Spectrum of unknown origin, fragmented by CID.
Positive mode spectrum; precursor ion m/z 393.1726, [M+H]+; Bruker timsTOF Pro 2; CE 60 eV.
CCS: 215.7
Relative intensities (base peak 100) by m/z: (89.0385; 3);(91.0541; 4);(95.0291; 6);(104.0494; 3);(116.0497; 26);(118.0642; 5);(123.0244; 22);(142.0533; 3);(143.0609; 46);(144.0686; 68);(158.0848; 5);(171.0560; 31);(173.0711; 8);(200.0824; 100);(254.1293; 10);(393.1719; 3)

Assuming [M+H]+, what neutral mass results? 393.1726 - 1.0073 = 392.1653 Da.
Taking C22H21FN4O2 from the 117 candidates at 10 ppm (+1.2 ppm error, RDBE 14).
Fragment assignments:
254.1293 C15H16N3O+, loss of C7H6FNO
173.0711 C10H9N2O+, loss of C12H13FN2O
144.0686 C9H8N2+, loss of C13H14FN2O2
143.0609 C9H7N2+, loss of C13H15FN2O2
123.0244 C7H4FO+, loss of C15H18N4O
116.0497 C8H6N+, loss of C14H16FN3O2
95.0291 C6H4F+, loss of C16H18N4O2
Fragmentation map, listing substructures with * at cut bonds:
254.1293 *C1CCN(C(=O)c2ccc(-n3ccnc3)cc2)CC1
173.0711 *C(=O)c1ccc(-n2ccnc2)cc1
144.0686 *c1ccc(-n2ccnc2)cc1
143.0609 *c1ccc(-n2ccnc2)cc1
Pretty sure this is 4-fluoro-N-{1-[4-(1H-imidazol-1-yl)benzoyl]piperidin-4-yl}benzamide, C22H21FN4O2, SMILES c1cc(C(=O)NC2CCN(C(=O)c3ccc(-n4ccnc4)cc3)CC2)ccc1F.
